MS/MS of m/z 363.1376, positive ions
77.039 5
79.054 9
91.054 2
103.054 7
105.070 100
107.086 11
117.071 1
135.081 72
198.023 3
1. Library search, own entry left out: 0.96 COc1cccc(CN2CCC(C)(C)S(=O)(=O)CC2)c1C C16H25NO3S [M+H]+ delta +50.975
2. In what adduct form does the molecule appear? [M+H]+
3. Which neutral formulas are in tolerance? C12H21F3N2O7 (+0.7 ppm), C18H22N2O4S (+0.8 ppm), C14H28ClFO5S (-7.4 ppm); 103 CHNOPSFCl formulas within 10 ppm
4. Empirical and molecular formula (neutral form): C18H22N2O4S
5. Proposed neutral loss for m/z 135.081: C9H12N2O3S
6. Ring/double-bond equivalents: 9
7. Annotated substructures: amide; methoxy; aniline nitrogen; sulfonamide; benzene ring
8. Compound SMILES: COc1ccc(C)cc1CN(C)C(=O)c1ccccc1NS(C)(=O)=O
9. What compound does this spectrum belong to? 2-methanesulfonamido-N-[(2-methoxy-5-methylphenyl)methyl]-N-methylbenzamide
10. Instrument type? Bruker timsTOF Pro 2
11. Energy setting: 40 eV
12. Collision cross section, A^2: 175.1
